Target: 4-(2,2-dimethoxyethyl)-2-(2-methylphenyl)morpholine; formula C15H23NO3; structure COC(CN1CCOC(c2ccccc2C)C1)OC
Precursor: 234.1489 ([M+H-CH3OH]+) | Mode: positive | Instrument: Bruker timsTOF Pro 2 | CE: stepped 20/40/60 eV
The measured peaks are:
ion at 77.038, 20 <C6H5+>
ion at 86.059, 15 <C4H8NO+>
ion at 91.054, 80 <C7H7+>
ion at 105.070, 38 <C8H9+>
ion at 115.054, 74 <C9H7+>
ion at 117.070, 58 <C9H9+>
ion at 119.086, 89 <C9H11+>
ion at 130.067, 29
ion at 131.085, 17 <C10H11+>
ion at 149.096, 89 <C10H13O+>
ion at 202.123, 95 <C13H16NO+>
ion at 234.149, 100 <C14H20NO2+>
